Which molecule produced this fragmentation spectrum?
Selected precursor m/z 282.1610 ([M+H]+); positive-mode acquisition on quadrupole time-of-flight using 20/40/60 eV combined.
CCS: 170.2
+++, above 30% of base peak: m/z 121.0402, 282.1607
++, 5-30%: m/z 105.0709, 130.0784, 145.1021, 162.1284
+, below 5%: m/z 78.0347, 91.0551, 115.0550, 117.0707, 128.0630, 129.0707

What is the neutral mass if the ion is [M+H]+? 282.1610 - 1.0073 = 281.1537 Da.
10 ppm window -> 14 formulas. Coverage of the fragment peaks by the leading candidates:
C14H20FN3O2 -0.8 ppm, 100%
C15H24NO2P -2.6 ppm, 47%
C17H19N3O +3.2 ppm, 100%
C10H16FN9 +8.7 ppm, 47%
C14H23N3OS -8.7 ppm, 100%
Equal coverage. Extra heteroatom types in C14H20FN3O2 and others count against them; C17H19N3O stands (+3.2 ppm, RDBE 10).
My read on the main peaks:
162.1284 C11H16N+, loss of C6H4N2O
145.1021 C11H13+, loss of C6H7N3O
130.0784 C10H10+, loss of C7H10N3O
129.0707 C10H9+, loss of C7H11N3O
121.0402 C6H5N2O+, loss of C11H15N
117.0707 C9H9+, loss of C8H11N3O
105.0709 C8H9+, loss of C9H11N3O
Cleavage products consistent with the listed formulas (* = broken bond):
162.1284 *N1CCCC1c1cccc(C)c1
145.1021 *CCCC(*)c1cccc(C)c1
130.0784 *CCC(*)c1cccc(C)c1
129.0707 *CCC(*)c1cccc(C)c1
The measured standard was 2-(3-methylphenyl)-N-(pyridin-3-yl)pyrrolidine-1-carboxamide (C17H19N3O), SMILES Cc1cccc(C2CCCN2C(=O)Nc2cccnc2)c1.
